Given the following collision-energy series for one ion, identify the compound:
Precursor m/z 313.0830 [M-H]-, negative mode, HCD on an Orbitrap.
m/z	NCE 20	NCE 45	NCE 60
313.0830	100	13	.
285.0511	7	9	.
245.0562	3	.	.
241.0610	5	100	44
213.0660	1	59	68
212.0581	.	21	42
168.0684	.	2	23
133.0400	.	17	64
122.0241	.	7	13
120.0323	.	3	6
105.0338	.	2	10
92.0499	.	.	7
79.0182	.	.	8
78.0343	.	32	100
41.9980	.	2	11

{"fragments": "241.0610 C13H9N2O3-; 213.0660 C12H9N2O2-; 41.9980 CNO-", "formula": "C16H14N2O5", "smiles": "CCOC(=O)c1c(C)c(=O)oc2c1c(=O)[nH]n2-c1ccccc1"}
